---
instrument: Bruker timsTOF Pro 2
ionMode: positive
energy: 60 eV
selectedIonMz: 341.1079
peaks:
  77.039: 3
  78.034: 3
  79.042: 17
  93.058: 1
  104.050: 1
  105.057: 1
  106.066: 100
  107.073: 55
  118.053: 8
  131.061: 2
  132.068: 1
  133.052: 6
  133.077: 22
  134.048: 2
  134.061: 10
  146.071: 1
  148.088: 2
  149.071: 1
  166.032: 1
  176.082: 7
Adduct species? [M+H]+. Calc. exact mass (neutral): 340.0994. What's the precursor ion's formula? C17H17N4O2S+. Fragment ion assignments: 133.077 C8H9N2+; 107.073 C7H9N+; 106.066 C7H8N+. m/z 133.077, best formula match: C8H9N2+. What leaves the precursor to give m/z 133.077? C9H8N2O2S. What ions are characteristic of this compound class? 77.039 = phenyl. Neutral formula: C17H16N4O2S. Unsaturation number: 12. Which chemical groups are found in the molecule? amide; methoxy; benzene ring; pyridine. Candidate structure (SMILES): CCc1cnccc1C(=O)Nc1nc(-c2ccc(OC)cc2)ns1.
